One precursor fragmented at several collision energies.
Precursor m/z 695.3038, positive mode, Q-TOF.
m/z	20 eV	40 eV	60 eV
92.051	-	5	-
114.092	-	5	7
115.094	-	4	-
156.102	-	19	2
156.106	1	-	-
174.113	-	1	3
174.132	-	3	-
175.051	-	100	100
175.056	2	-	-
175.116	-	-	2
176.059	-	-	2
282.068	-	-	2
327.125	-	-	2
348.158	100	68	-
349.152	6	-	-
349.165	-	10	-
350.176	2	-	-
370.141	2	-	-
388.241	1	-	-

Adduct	[2M+H]+
Formula	C17H21N3O5
Smiles	Cn1c(=O)[nH]c2ccc(C(=O)N(CCC(=O)O)CC3CCCO3)cc21
Name	3-[1-(3-methyl-2-oxo-2,3-dihydro-1H-1,3-benzodiazol-5-yl)-N-[(oxolan-2-yl)methyl]formamido]propanoic acid
